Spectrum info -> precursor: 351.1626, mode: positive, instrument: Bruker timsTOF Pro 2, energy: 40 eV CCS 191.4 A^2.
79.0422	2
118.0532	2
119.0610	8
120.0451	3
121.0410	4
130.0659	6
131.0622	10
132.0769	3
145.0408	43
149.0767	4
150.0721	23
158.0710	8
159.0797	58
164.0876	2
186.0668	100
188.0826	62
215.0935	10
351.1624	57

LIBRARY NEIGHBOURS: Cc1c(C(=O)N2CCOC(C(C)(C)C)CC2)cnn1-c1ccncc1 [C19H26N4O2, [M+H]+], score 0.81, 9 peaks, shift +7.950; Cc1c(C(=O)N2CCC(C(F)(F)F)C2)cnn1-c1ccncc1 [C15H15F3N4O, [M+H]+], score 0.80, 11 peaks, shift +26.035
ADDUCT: [M+H]+
NEUTRAL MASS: 350.1543
FORMULA: C20H19FN4O
SMILES: Cc1c(C(=O)N2CCc3cccc(F)c3C2C)cnn1-c1ccncc1
